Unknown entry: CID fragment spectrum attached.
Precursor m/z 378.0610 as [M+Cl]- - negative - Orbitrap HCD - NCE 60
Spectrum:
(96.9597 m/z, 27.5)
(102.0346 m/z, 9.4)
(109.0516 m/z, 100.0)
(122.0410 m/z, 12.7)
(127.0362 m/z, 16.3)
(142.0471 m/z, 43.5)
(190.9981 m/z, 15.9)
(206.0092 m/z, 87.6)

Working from [M+Cl]-: M = 378.0610 - 34.9694 = 343.0916 Da.
Of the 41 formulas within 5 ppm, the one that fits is C13H15F2N5O2S (+0.4 ppm, RDBE 8).
Fragment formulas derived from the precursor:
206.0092 C7H6F2NO2S-, loss of C6H9ClN4
190.9981 C7H5F2O2S-, loss of C6H10ClN5
127.0362 C7H5F2-, loss of C6H10ClN5O2S
109.0516 C4H5N4-, loss of C9H10ClF2NO2S
Q: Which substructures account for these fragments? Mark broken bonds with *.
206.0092 *N(*)S(=O)(=O)c1cccc(C(F)F)c1
190.9981 *S(=O)(=O)c1cccc(C(F)F)c1
127.0362 *c1cccc(C(F)F)c1
Record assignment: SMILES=O=S(=O)(c1cccc(C(F)F)c1)N1CCN(c2ncn[nH]2)CC1; formula=C13H15F2N5O2S
